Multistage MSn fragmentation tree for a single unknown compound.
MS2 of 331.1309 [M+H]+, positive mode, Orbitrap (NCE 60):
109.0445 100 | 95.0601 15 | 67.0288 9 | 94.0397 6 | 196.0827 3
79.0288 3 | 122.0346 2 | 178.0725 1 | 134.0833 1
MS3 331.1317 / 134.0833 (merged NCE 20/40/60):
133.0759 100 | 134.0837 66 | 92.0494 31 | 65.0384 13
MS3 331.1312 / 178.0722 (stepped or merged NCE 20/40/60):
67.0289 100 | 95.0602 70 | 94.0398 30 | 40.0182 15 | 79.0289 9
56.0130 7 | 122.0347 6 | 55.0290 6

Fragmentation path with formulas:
C15H16FN6O2+, minus C8H8FNO gives C7H8N5O+
What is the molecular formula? C15H15FN6O2
Predicted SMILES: CCn1nnc2c(=O)n(CC(=O)NCc3ccc(F)cc3)cnc21
